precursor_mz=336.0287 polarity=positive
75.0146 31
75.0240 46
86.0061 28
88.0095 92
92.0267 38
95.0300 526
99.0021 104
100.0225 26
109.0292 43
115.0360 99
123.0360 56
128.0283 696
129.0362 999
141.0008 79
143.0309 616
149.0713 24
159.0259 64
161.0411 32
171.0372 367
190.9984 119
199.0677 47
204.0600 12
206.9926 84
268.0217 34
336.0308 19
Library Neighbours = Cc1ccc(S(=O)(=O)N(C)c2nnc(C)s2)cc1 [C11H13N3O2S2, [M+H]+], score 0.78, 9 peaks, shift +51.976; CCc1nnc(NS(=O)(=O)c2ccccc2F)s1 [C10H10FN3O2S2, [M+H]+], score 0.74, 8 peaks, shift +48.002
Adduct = [M+H]+
Formula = C11H11F2N3O3S2
Rdbe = 7
Smiles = Cc1nnc(N(C)S(=O)(=O)c2ccc(OC(F)F)cc2)s1
Name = 4-(difluoromethoxy)-N-methyl-N-(5-methyl-1,3,4-thiadiazol-2-yl)benzene-1-sulfonamide
Instrument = Bruker timsTOF Pro 2
Collision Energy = 40 eV
Ccs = 166.7
